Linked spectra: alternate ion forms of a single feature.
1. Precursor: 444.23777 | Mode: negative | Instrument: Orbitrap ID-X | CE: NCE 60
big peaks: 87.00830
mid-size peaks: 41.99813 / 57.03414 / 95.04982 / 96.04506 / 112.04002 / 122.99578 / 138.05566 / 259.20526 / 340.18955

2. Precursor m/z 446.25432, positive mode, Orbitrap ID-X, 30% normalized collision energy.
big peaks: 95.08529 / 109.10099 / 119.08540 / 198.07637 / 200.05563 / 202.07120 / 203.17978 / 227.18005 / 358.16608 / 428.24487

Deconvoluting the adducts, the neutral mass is 445.2450 from 444.23777 as [M-H]-; 445.2470 from 446.25432 as [M+H]+.
Formula	C25H35NO6
Fragments	from the [M+H]+ precursor, 428.24487 C25H34NO5+; 358.16608 C20H24NO5+; 203.17978 C15H23+; 198.07637 C9H12NO4+; 119.08540 C9H11+
Smiles	CC=C(C)C1C=CC2CC(C)CC(C)C2C1C(O)=C1C(=O)NC(CC(C)(O)C(=O)O)C1=O
